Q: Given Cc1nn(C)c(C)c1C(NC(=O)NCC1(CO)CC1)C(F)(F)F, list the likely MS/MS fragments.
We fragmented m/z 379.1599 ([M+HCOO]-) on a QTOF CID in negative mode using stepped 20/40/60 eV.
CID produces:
mz,intensity,formula
126.0563,999,C6H8NO2-
134.0723,90,C7H8N3-
313.1489,530,
333.1549,27,C14H20F3N4O2-
Ion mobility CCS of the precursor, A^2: 183.8
